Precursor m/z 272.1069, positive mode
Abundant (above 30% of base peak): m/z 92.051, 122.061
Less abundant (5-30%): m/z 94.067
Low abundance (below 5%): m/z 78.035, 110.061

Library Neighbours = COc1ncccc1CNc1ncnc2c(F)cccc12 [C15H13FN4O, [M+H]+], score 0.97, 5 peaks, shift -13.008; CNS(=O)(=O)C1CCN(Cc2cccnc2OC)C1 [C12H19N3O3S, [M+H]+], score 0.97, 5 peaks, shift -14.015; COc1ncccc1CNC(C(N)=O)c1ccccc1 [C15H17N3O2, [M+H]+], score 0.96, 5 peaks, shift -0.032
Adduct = [M+H]+
Formula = C11H17N3O3S
Groups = methoxy; tertiary amine; sulfonamide; pyridine; pyrrolidine
Smiles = COc1ncccc1CN1CCC(S(N)(=O)=O)C1
Instrument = Bruker timsTOF Pro 2
Collision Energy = 40 eV
Ccs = 157.4
